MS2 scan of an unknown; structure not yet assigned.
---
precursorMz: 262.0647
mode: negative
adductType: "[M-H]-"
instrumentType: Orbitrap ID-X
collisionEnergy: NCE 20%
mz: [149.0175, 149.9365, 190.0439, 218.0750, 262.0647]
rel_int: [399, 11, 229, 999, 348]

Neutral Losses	CO2 (carbon dioxide) to 218.0750
Formula	C12H13N3O2S
Smiles	Cc1cc2c(N3CCCC3C(=O)O)ncnc2s1
